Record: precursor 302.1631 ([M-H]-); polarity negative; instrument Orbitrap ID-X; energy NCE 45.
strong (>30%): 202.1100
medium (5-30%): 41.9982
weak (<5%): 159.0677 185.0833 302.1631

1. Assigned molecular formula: C15H21N5O2
2. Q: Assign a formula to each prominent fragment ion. 202.1100 C10H12N5-, 41.9982 CNO-
3. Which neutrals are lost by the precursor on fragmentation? C5H8O2 (a Boc group, as isobutene + CO2) to 202.1100
4. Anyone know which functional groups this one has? carbamate, piperazine, pyrimidine
5. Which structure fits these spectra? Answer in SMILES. CC(C)(C)OC(=O)N1CCN(c2ncnc3cc[nH]c23)CC1
